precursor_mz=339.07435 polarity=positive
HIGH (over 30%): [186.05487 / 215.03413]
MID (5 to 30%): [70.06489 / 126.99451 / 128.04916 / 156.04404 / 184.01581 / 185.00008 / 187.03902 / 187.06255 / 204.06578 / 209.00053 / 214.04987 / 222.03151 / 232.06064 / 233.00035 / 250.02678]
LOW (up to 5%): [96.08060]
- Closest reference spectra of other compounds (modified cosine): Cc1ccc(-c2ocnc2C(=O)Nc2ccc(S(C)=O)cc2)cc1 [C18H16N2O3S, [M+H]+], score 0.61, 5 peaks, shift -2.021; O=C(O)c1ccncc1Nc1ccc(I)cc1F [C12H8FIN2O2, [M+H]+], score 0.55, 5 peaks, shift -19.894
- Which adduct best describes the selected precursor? [M+H]+
- Candidate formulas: C8H14F4N4O4S (-0.3 ppm), C15H15ClN2O5 (+0.4 ppm), C7H12F5N6O2P (-2.6 ppm), C11H16F2N4O2S2 (-3.6 ppm); 56 CHNOPSFCl formulas within 5 ppm
- Suggest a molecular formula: C15H15ClN2O5
- Annotated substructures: ester; urea; benzene ring; aryl chloride
- Proper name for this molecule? ethyl 4-(6-chloro-1,3-benzodioxol-5-yl)-6-methyl-2-oxo-1,2,3,4-tetrahydro-5-pyrimidinecarboxylate
- Output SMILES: CCOC(=O)C1=C(C)NC(=O)NC1c1cc2c(cc1Cl)OCO2
- Instrument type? Orbitrap ID-X
- CE: 60% (normalized)
